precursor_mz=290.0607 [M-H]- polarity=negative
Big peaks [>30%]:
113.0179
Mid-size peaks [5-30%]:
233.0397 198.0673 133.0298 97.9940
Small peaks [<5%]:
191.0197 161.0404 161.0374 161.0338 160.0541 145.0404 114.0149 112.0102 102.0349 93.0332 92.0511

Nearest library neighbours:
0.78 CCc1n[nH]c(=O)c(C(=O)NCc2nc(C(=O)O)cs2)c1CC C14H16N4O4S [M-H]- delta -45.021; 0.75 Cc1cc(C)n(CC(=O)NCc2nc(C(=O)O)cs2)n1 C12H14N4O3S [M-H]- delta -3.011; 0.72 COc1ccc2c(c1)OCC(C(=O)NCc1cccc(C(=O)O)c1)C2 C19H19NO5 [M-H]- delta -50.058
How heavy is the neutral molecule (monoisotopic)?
291.0678
Formula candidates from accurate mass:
C13H13N3O3S (+0.7 ppm), C7H19Cl2N5OS (-2.6 ppm), C6H16ClFN5O3P (+5.6 ppm); 51 CHNOPSFCl formulas within 10 ppm
What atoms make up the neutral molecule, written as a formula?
C13H13N3O3S
The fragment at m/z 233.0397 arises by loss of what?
C2H3NO
Which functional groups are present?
amide, benzene ring, thiazole
Structure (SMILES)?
Cc1csc(NC(=O)c2ccccc2OCC(N)=O)n1
Instrument:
Bruker timsTOF Pro 2
Collision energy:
40 eV
CCS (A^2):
163.9
